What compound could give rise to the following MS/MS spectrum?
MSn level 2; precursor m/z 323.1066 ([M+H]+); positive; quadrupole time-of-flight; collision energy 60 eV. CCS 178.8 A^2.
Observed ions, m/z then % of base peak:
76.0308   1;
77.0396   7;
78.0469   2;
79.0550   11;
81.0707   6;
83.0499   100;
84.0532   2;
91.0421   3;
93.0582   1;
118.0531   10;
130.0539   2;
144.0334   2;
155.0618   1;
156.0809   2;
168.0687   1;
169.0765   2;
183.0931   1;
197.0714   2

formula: C15H18N2O4S
name: 3-(4-methanesulfonylphenyl)-5-[(oxan-4-yl)methyl]-1,2,4-oxadiazole
smiles: n1oc(CC2CCOCC2)nc1-c1ccc(S(C)(=O)=O)cc1
